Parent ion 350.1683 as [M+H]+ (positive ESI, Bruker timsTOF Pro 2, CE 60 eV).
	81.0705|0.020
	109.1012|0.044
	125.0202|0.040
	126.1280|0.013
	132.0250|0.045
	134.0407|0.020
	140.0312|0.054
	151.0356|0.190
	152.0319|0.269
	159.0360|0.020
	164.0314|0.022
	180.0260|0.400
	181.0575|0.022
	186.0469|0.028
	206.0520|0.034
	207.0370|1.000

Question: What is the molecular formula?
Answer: C18H21F2N3O2
Question: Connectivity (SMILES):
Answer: CC1(C)CC(NC(=O)c2c[nH]nc2-c2c(F)cccc2F)C(C)(C)O1
